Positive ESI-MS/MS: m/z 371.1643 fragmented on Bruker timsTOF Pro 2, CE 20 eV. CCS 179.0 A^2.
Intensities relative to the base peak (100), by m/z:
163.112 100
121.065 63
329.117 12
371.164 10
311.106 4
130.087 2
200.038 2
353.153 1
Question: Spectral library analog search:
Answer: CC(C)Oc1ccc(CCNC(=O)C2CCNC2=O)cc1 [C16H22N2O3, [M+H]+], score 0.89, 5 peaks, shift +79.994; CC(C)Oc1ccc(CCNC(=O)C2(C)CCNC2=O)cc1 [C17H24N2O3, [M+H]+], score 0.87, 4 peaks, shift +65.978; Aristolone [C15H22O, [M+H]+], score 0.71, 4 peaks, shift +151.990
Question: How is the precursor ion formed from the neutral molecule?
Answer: [M+H]+
Question: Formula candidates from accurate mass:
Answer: C17H26N2O5S (+2.1 ppm), C10H20F6N6O2 (+4.9 ppm), C13H28FN4O3PS (-9.1 ppm); 83 CHNOPSFCl formulas within 10 ppm
Question: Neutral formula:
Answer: C17H26N2O5S
Question: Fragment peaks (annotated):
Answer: 329.117 C14H21N2O5S+; 311.106 C14H19N2O4S+; 163.112 C11H15O+; 121.065 C8H9O+
Question: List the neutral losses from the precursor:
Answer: C3H6 (propene) to 329.117
Question: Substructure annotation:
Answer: carboxylic acid; sulfonamide; benzene ring; piperidine
Question: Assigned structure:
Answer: CC(C)Oc1ccc(CCNS(=O)(=O)N2CCC(C(=O)O)CC2)cc1
